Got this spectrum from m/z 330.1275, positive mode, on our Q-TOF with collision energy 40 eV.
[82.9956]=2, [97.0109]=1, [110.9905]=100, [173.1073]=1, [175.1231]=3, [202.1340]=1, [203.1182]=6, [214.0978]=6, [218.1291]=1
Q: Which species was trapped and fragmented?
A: [M+H]+
Q: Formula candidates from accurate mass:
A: C17H19N3O2S (+1.3 ppm), C12H22F3N3S2 (-1.5 ppm), C16H24ClNO2S (-4.3 ppm), C11H22Cl2FN5O (+5.1 ppm); 53 CHNOPSFCl formulas within 10 ppm
Q: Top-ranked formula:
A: C17H19N3O2S
Q: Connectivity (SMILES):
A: NC(=O)c1ccc(N2CCCCC2)c(NC(=O)c2cccs2)c1
